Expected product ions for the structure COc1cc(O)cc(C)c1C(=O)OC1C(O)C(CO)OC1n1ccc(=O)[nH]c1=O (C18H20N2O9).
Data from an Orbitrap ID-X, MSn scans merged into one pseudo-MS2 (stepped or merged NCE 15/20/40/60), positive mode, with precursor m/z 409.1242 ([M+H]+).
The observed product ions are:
High: [165.0547]
Mid: [66.0464, 77.0385, 79.0541, 94.0413, 107.0491, 122.0362, 150.0312, 297.0973]
Low: [65.0385, 95.0491, 105.0447]
